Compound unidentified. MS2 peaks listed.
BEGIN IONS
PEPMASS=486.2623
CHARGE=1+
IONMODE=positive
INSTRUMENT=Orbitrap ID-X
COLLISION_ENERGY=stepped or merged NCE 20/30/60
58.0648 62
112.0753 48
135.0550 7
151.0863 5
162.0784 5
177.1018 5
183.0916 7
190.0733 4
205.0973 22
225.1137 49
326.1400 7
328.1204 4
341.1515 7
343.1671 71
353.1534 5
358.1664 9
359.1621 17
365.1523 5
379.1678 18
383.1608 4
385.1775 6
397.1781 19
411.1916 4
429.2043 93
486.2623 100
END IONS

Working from [M+H]+: M = 486.2623 - 1.0073 = 485.2550 Da.
Against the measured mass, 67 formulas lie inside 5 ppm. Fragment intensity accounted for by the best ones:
C25H40ClNO6 +1.3 ppm, 54%
C20H36F4N5O2P +1.5 ppm, 52%
C23H42ClF2NO3S +1.7 ppm, 58%
C27H31N7O2 +2.3 ppm, 65%
C23H36FN3O7 +2.7 ppm, 63%
Rather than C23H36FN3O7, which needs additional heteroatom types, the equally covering C27H31N7O2 is selected (+2.3 ppm, RDBE 16).
Explaining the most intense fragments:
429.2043 C24H25N6O2+, loss of C3H7N
397.1781 C23H21N6O+, loss of C4H11NO
379.1678 C23H19N6+, loss of C4H13NO2
343.1671 C20H19N6+, loss of C7H13NO2
225.1137 C13H13N4+, loss of C14H19N3O2
205.0973 C11H13N2O2+, loss of C16H19N5
58.0648 C3H8N+, loss of C24H24N6O2
Bond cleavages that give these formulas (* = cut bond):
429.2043 *N(C)c1cc(OC)c(Nc2nccc(-c3cn(C)c4ccccc34)n2)cc1NC(=O)C=C
397.1781 *c1cc(N(*)C)c(NC(=O)C=C)cc1Nc1nccc(-c2cn(C)c3ccccc23)n1
225.1137 *Nc1nccc(-c2cn(C)c3ccccc23)n1
205.0973 *c1cc(NC(=O)C=C)c(N(*)C)cc1OC
Everything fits C=CC(=O)Nc1cc(Nc2nccc(-c3cn(C)c4ccccc34)n2)c(OC)cc1N(C)CCNC, a C27H31N7O2 molecule.
